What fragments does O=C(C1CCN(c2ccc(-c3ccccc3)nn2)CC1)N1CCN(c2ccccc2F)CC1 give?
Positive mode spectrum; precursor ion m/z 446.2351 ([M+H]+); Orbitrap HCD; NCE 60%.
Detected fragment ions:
<m_z>157.0761 181.1137 184.0871 210.1028 237.1262 238.1342 248.1183 266.1291</m_z>
<i>7 5 100 17 5 51 5 23</i>
<ion>"C10H9N2+" "C10H14FN2+" "C11H10N3+" "C13H12N3+" "" "C15H16N3+" "C16H14N3+" "C16H16N3O+"</ion>
